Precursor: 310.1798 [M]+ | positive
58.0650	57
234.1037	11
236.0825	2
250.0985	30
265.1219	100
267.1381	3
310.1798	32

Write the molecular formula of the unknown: C20H24NO2+. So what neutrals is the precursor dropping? C2H7N (dimethylamine or ethylamine) to 265.1219. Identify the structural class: Aporphines. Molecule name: N-Methylnuciferine. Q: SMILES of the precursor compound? COc1cc2c3c(c1OC)-c1ccccc1CC3[N+](C)(C)CC2. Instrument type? Orbitrap ID-X. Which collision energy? 30% (normalized).
